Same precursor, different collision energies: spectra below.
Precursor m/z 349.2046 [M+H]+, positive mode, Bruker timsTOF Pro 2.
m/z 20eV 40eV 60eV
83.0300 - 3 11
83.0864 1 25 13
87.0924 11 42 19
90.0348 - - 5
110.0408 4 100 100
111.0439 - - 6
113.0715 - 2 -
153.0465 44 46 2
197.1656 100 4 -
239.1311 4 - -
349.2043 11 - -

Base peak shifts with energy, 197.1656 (C11H21N2O+) first, then 110.0408 (C6H5FN+) at the top of the ramp.
Q: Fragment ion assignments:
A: 197.1656 C11H21N2O+, 153.0465 C7H6FN2O+, 110.0408 C6H5FN+, 87.0924 C4H11N2+, 83.0864 C6H11+
Q: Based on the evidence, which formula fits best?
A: C18H25FN4O2
Q: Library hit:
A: 4-cyclohexanecarbonyl-N-[(5-fluoropyridin-2-yl)methyl]piperazine-1-carboxamide
Q: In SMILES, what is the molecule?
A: O=C(NCc1ccc(F)cn1)N1CCN(C(=O)C2CCCCC2)CC1
